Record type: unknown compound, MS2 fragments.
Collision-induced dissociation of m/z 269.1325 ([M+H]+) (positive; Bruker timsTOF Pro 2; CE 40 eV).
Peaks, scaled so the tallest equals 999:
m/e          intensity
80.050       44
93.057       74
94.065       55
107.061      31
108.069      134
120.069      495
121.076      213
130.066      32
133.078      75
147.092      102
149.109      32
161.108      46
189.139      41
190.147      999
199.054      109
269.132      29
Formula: C13H20N2O2S
Smiles: CS(=O)(=O)Nc1cccc(N2CCCCCC2)c1
